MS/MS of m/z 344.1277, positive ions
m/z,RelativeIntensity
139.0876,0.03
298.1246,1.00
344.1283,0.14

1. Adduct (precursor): [M+H]+
2. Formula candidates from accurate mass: C14H21N3O5S (+0.7 ppm), C22H17NO3 (-1.2 ppm), C19H18FNO4 (-4.6 ppm); 69 CHNOPSFCl formulas within 10 ppm
3. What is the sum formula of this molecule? C14H21N3O5S
4. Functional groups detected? carboxylic acid, sulfonamide, pyrrolidine, pyrazole
5. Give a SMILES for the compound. n1cc(S(=O)(=O)N2CCC(C)(C)C2C(=O)O)cn1C1CCOC1
6. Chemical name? 3,3-dimethyl-1-{[1-(oxolan-3-yl)-1H-pyrazol-4-yl]sulfonyl}pyrrolidine-2-carboxylic acid
7. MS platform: Bruker timsTOF Pro 2
8. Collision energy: 20 eV
9. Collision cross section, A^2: 167.8
